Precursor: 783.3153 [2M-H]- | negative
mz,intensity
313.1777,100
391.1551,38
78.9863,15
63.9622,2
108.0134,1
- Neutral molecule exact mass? 392.1617
- Give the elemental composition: C16H28N2O7S
- Formula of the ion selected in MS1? C32H55N4O14S2-
- For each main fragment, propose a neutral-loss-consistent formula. 78.9863 CH3O2S-
- Top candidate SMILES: O(CC(=O)N1CCOC(CN(CC(=O)O)S(C)(=O)=O)C1)C1CCCCC1
- Instrument: Bruker timsTOF Pro 2
- Collision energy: 60 eV
- CCS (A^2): 268.4
